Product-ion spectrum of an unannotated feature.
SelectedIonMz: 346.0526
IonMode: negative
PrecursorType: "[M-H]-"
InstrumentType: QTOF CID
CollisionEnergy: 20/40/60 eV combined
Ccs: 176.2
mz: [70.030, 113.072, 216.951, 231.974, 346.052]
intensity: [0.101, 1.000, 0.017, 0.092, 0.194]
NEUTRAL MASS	347.0604
PRECURSOR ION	C14H15Cl2FN3O2-
FRAGMENTS	231.974 C9H5Cl2FNO-, 113.072 C5H9N2O-, 70.030 C3H4NO-
FORMULA	C14H16Cl2FN3O2
RDBE	7
GROUPS	amide; urea; benzene ring; pyrrolidine; aryl fluoride; aryl chloride
SMILES	CC(NC(=O)N1CCC(C(N)=O)C1)c1cc(F)c(Cl)cc1Cl
